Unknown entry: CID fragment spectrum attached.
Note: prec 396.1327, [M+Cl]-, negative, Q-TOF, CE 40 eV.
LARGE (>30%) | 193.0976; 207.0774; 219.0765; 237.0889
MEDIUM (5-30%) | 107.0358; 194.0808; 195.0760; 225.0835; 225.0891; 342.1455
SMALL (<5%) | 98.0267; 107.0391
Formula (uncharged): C18H23N3O5. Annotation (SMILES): COc1ccccc1N1CC(C(=O)NC2(C(N)=O)CCOCC2)CC1=O.
